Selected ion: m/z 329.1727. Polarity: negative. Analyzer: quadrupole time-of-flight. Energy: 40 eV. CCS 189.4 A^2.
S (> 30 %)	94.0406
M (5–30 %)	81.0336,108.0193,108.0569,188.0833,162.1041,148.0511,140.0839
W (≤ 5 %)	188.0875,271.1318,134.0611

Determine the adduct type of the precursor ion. [M-H]-
Ion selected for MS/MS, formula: C16H21N6O2-
Precursor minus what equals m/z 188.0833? C6H11N3O
Composition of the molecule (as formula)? C16H22N6O2
Notes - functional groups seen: amide, methoxy, piperidine, pyrazole
Report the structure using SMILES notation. COCCn1ccc(NC(=O)C2CCN(c3cnccn3)CC2)n1
